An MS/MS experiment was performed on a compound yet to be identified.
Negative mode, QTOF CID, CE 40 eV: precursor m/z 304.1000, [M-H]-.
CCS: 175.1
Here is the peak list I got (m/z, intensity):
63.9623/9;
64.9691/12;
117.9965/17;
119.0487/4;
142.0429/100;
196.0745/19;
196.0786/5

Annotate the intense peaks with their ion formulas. 117.9965 C3H4NO2S-, 64.9691 HO2S-, 63.9623 O2S-
Which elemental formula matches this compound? C16H19NO3S
What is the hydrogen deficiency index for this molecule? 8
What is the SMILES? C=CCNS(=O)(=O)c1ccc(OCCC)c2ccccc12
